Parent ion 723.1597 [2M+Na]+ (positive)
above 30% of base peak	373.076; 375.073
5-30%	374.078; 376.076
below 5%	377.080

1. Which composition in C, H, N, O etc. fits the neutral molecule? C17H19ClN2O2S
2. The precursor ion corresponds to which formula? C34H38Cl2N4NaO4S2+
3. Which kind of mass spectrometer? Bruker timsTOF Pro 2
4. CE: 40 eV
5. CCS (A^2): 269.1
